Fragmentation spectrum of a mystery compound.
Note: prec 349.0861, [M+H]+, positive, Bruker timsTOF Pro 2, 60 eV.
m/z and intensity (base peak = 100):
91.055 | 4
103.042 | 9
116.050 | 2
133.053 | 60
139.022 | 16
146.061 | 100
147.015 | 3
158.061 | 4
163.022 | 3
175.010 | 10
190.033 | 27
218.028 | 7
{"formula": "C16H16N2O5S", "smiles": "COc1ccc(-c2nc(C(=O)N3CCOCC3C(=O)O)cs2)cc1"}
